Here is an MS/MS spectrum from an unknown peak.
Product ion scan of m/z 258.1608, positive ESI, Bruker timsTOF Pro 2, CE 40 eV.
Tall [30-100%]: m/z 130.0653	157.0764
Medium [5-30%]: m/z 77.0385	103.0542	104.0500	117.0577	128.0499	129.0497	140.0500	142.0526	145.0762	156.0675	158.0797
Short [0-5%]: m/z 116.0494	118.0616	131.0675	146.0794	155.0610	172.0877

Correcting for [M+H]+, the parent compound comes out at 258.1608 - 1.0073 = 257.1535 Da.
8 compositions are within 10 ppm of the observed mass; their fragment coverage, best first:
C8H16FN9 +8.8 ppm, 88%
C15H19N3O +2.8 ppm, 86%
C12H20FN3O2 -1.7 ppm, 5%
Explained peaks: C15H19N3O ties C8H16FN9. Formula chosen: C15H19N3O (+2.8 ppm, RDBE 8).
Explaining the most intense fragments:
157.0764 C10H9N2+, loss of C5H11NO
156.0675 C10H8N2+, loss of C5H12NO
145.0762 C9H9N2+, loss of C6H11NO
142.0526 C9H6N2+, loss of C6H14NO
140.0500 C10H6N+, loss of C5H14N2O
128.0499 C9H6N+, loss of C6H14N2O
77.0385 C6H5+, loss of C9H15N3O; phenyl
Suggested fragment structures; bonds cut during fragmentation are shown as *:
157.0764 *Cc1cnn(-c2ccccc2)c1
156.0675 *Cc1cnn(-c2ccccc2)c1
145.0762 *c1cnn(-c2ccccc2)c1
142.0526 *c1cnn(-c2ccccc2)c1
Compound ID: 2,2-dimethyl-N-[(1-phenyl-1H-pyrazol-4-yl)methyl]propanamide; molecular formula C15H19N3O; SMILES CC(C)(C)C(=O)NCc1cnn(-c2ccccc2)c1
